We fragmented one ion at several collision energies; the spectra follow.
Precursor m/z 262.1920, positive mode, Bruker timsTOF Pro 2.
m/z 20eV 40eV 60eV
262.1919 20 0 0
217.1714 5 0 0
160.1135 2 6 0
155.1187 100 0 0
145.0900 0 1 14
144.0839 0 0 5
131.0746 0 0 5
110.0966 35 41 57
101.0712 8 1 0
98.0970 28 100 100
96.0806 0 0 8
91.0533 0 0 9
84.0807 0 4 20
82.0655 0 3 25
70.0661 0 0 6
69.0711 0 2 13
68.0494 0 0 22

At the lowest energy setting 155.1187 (C8H15N2O+) is the base peak; at the highest, 98.0970 (C6H12N+) is.
What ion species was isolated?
[M+H]+
What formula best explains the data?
C15H23N3O
Output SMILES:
Cc1ccccc1NC1CCN(C(C)C(N)=O)CC1
